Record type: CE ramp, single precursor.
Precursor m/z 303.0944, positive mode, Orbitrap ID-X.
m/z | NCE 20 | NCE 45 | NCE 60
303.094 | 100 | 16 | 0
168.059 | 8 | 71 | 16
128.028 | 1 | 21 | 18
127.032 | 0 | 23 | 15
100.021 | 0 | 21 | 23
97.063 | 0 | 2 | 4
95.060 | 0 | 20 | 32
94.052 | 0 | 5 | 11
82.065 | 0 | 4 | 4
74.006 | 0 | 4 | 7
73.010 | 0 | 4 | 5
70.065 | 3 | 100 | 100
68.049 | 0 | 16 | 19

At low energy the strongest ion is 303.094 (C11H19N4O2S2+), but at high energy 70.065 (C4H8N+) outgrows it.
adduct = [M+H]+
fragments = 168.059 C7H10N3S+, 128.028 C4H6N3S+, 127.032 C5H7N2S+, 100.021 C4H6NS+, 95.060 C5H7N2+, 70.065 C4H8N+, 68.049 C4H6N+
formula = C11H18N4O2S2
smiles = s1nc(C)nc1N1CCC(N(C)S(=O)(=O)C2CC2)C1
name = N-methyl-N-[1-(3-methyl-1,2,4-thiadiazol-5-yl)pyrrolidin-3-yl]cyclopropanesulfonamide
